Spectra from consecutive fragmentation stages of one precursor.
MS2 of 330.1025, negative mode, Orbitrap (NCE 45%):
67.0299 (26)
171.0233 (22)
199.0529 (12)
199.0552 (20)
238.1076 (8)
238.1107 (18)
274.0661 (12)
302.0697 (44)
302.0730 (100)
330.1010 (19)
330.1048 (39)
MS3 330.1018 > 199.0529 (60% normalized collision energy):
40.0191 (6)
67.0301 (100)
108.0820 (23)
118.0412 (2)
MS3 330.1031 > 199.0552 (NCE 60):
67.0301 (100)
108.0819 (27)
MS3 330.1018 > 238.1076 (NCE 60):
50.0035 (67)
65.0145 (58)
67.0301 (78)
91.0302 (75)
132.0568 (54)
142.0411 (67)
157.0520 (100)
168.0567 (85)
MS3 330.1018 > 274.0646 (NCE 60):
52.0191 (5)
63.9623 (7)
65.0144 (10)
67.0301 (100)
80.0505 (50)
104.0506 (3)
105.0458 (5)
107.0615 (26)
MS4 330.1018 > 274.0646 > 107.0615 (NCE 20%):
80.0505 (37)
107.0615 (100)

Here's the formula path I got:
C15H16N5O2S- -(C7H5N3)-> C8H11N2O2S-
C15H16N5O2S- -(C2H4N2)-> C13H12N3O2S- -(C7H5NO2S)-> C6H7N2-
{"adduct": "[M-H]-", "formula": "C15H17N5O2S", "smiles": "N(c1cccc2cn[nH]c12)S(=O)(=O)c1ccnn1CC1CCC1"}
